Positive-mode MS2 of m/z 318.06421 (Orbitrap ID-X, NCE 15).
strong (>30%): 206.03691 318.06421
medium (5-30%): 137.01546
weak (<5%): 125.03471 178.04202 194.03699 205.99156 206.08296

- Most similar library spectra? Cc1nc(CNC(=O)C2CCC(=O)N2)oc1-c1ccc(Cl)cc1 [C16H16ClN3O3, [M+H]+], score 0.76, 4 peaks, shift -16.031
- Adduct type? [M+H]+
- Possible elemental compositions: C15H12ClN3O3 (+0.7 ppm), C13H8FN5O4 (+2.8 ppm), C12H13ClFN3O4 (-2.9 ppm), C10H12ClF4N3O2 (+4.8 ppm); 32 CHNOPSFCl formulas within 5 ppm
- Molecular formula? C15H12ClN3O3
- Which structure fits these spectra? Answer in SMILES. Cc1nc(CNC(=O)c2cnco2)oc1-c1ccc(Cl)cc1
